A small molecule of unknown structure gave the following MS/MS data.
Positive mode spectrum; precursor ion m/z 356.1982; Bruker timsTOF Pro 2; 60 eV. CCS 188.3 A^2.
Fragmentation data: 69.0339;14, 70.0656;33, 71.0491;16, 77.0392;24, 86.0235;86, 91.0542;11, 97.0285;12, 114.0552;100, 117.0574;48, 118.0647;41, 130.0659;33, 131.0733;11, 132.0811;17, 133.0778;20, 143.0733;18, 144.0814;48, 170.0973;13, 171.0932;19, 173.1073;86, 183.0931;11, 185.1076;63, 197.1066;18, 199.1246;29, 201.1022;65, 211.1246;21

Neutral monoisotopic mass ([M+H]+): 356.1982 - 1.0073 = 355.1909 Da
We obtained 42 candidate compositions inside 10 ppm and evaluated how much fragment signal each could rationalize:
C18H30NO4P -0.9 ppm, 98%
C13H25N9OS +1.8 ppm, 99%
C20H25N3O3 +3.7 ppm, 100%
Candidate C20H25N3O3 preferred (+3.7 ppm, RDBE 10); candidates such as C13H25N9OS achieve the same coverage only with more heteroatom kinds.
Identify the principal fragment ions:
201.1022 C12H13N2O+, loss of C8H13NO2
185.1076 C12H13N2+, loss of C8H13NO3
173.1073 C11H13N2+, loss of C9H13NO3
118.0647 C8H8N+, loss of C12H18N2O3
117.0574 C8H7N+, loss of C12H19N2O3
114.0552 C5H8NO2+, loss of C15H18N2O
86.0235 C3H4NO2+, loss of C17H22N2O
Structural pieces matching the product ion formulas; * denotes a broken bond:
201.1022 *OC(*)c1c(C)nn(-c2ccccc2)c1C
185.1076 *C(*)c1c(C)nn(-c2ccccc2)c1C
173.1073 *c1c(C)nn(-c2ccccc2)c1C
114.0552 *C(=O)N1CCC(O)C1
So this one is (3R)-1-[(2S,3S)-2-(3,5-dimethyl-1-phenyl-1H-pyrazol-4-yl)oxolane-3-carbonyl]pyrrolidin-3-ol, C20H25N3O3, with SMILES Cc1nn(-c2ccccc2)c(C)c1C1OCCC1C(=O)N1CCC(O)C1.
